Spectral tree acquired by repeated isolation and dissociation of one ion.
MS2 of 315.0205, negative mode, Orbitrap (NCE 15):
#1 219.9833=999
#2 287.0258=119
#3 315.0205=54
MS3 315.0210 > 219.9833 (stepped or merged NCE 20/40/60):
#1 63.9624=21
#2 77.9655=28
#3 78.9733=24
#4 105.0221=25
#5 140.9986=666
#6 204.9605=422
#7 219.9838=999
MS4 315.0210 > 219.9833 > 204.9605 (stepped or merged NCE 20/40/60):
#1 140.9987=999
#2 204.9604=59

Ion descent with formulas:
C12H12ClN2O4S- -(C5H5NO)-> C7H7ClNO3S- -(CH3)-> C6H4ClNO3S-
1. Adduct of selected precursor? [M-H]-
2. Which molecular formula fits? C12H13ClN2O4S
3. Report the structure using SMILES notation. COc1ccc(S(=O)(=O)NCCc2cnoc2)cc1Cl
4. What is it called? 3-chloro-4-methoxy-N-[2-(1,2-oxazol-4-yl)ethyl]benzene-1-sulfonamide
